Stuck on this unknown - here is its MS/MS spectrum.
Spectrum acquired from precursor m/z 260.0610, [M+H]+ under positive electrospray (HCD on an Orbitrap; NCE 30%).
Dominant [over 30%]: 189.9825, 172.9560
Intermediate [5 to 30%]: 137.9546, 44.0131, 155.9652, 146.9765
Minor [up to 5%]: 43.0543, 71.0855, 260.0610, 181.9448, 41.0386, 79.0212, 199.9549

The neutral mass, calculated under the [M+H]+ assumption, is 260.0610 - 1.0073 = 259.0537 Da.
Mass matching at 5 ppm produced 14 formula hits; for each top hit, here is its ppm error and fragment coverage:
C12H15Cl2NO +2.5 ppm, 84%
C11H15ClNO2P +3.2 ppm, 84%
C7H14FNO6S +4.4 ppm, 67%
Parsimony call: C12H15Cl2NO (+2.5 ppm, RDBE 5) beats C11H15ClNO2P, which covers the fragments equally but needs more heteroatom kinds.
Sub-formulas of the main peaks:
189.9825 C7H6Cl2NO+, loss of C5H10
172.9560 C7H3Cl2O+, loss of C5H13N
146.9765 C6H5Cl2+, loss of C6H11NO
44.0131 CH2NO+, loss of C11H14Cl2
43.0543 C3H7+, loss of C9H9Cl2NO
Result: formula C12H15Cl2NO, SMILES CCCC(C)NC(=O)c1ccc(Cl)c(Cl)c1
Which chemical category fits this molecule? Benzoic acids and derivatives
